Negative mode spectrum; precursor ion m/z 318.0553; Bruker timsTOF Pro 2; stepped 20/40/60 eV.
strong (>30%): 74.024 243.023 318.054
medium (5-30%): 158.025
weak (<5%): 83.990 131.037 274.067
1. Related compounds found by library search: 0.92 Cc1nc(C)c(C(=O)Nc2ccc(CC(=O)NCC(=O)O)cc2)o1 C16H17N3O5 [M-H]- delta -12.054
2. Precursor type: [M-H]-
3. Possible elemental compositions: C14H13N3O4S (-0.3 ppm), C15H14FN3S2 (+3.9 ppm), C6H13Cl2F2N9 (-4.2 ppm), C13H18ClNO4S (-6.0 ppm); 72 CHNOPSFCl formulas within 10 ppm
4. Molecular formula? C14H13N3O4S
5. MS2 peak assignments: 243.023 C12H7N2O2S-; 158.025 C9H4NO2-; 74.024 C2H4NO2-
6. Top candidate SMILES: O=C(O)CNC(=O)Cc1ccc(NC(=O)c2cscn2)cc1
